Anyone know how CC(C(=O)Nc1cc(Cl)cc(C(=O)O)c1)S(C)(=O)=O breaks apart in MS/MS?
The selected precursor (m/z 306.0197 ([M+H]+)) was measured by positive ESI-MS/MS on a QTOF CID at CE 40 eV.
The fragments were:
# ProductMz, Rel. Int.
78.9852, 23
126.0109, 100
146.0599, 33
153.0339, 30
154.0060, 50
172.0168, 38
208.0172, 30
209.0232, 18
CCS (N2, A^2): 171.0
